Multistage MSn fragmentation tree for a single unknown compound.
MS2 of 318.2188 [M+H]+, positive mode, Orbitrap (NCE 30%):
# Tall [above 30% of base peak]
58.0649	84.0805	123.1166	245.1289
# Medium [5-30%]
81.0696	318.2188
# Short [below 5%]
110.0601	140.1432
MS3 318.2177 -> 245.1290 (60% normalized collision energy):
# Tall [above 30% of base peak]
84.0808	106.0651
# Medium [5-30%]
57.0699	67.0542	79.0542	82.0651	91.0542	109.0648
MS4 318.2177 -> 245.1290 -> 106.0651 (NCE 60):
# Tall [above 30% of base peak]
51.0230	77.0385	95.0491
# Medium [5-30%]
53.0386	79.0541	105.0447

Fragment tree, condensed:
C18H28N3O2+ -(C4H11N)-> C14H17N2O2+ -(C7H9NO2)-> C7H8N+
Which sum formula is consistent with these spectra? C18H27N3O2. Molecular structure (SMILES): Cc1ccc(NC(=O)C(=O)NC2CC(C)(C)NC(C)(C)C2)cc1.
